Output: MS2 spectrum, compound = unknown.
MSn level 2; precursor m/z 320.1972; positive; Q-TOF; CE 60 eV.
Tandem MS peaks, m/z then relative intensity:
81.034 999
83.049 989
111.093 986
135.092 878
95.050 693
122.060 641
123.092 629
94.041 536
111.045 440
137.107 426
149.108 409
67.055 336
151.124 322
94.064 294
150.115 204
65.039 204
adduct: [M+H]+
neutral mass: 319.1896
precursor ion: C17H26N3O3+
fragments: 111.093 C6H11N2+; 83.049 C5H7O+; 81.034 C5H5O+
formula: C17H25N3O3
rdbe: 7
groups: alcohol; secondary amine; furan; pyrazole
smiles: c1cc(CNCC2CCOC2c2c(C)nn(C)c2C)oc1CO
